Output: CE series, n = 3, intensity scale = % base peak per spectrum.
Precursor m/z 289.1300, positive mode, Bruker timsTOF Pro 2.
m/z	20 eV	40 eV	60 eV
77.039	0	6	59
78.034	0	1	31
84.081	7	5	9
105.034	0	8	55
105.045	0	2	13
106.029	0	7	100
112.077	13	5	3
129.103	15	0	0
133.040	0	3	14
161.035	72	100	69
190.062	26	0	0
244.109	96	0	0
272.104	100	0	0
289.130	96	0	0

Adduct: [M+H]+
Fragments: 272.104 C14H14N3O3+, 244.109 C13H14N3O2+, 190.062 C9H8N3O2+, 161.035 C8H5N2O2+, 133.040 C7H5N2O+, 129.103 C6H13N2O+, 112.077 C6H10NO+, 105.045 C6H5N2+
Formula: C14H16N4O3
Smiles: NC(=O)C1CCN(C(=O)c2cc(-c3ccco3)[nH]n2)CC1
